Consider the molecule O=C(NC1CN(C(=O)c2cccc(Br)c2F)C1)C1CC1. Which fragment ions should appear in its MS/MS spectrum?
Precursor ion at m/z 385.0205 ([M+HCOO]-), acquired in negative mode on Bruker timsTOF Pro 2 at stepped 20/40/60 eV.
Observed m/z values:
strong (>30%): 78.918 [Br-] 172.941 [C6H3BrF-] 339.014 [C14H13BrFN2O2-]
weak (<5%): 84.044 [C4H6NO-]
CCS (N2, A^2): 193.9
